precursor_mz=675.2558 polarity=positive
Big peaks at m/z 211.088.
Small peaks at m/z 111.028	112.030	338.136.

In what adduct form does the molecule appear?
[2M+H]+
Mass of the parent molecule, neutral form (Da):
337.1249
Formula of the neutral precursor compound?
C19H19N3OS
Structure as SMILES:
O=C(NCCc1cccs1)c1cc(C2CC2)nn1-c1ccccc1
Identify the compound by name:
3-cyclopropyl-1-phenyl-N-[2-(thiophen-2-yl)ethyl]-1H-pyrazole-5-carboxamide
MS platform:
Bruker timsTOF Pro 2
Which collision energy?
60 eV
CCS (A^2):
263.7
